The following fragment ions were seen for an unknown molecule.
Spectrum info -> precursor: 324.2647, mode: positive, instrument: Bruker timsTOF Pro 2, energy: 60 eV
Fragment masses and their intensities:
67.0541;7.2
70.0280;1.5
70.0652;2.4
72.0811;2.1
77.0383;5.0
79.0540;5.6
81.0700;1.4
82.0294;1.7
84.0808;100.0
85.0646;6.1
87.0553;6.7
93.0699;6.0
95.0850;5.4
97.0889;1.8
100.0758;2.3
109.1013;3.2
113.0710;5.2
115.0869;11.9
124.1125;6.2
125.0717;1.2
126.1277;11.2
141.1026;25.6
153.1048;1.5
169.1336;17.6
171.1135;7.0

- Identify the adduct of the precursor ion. [M+H]+
- How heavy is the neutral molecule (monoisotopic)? 323.2573
- State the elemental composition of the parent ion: C18H34N3O2+
- Can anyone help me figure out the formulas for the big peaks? 169.1336 C9H17N2O+; 141.1026 C7H13N2O+; 126.1277 C8H16N+; 115.0869 C5H11N2O+; 84.0808 C5H10N+
- State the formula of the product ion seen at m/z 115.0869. C5H11N2O+
- The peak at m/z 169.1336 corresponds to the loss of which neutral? C9H17NO
- What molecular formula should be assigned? C18H33N3O2
- How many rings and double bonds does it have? 4
- Substructure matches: tertiary amine; urea; pyrrolidine
- Tentative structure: CC(CCN1CCCC1)NC(=O)NC1CCOC2(CCCC2)C1
